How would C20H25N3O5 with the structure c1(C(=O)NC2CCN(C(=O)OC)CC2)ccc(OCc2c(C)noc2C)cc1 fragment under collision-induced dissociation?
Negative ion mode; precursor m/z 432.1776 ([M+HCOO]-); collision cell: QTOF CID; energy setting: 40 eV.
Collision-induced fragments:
[92.027,23]
[93.034,12]
[120.022,53]
[174.056,17]
[202.088,3]
[275.103,16]
[276.111,31]
[277.119,100]
[386.173,2]
CCS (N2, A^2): 213.1
